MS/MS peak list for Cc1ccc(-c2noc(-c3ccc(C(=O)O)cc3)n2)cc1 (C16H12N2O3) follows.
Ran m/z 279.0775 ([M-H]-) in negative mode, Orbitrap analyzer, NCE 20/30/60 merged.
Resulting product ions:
**0-5%** 144.0323 130.0657
**5-30%** 279.0767 234.0792 233.0714 90.0344 41.9981
**30-100%** 235.0870
